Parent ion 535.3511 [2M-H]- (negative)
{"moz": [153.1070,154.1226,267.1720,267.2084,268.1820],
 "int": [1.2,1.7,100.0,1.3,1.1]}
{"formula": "C14H24N2O3", "precursor_ion": "C28H47N4O6-", "fragments": "267.1720 C14H23N2O3-", "smiles": "CCC(C)(C)N1CCN(C(=O)C2CC2C(=O)O)CC1", "instrument": "Bruker timsTOF Pro 2", "collision_energy": "40 eV", "ccs": "230.9"}
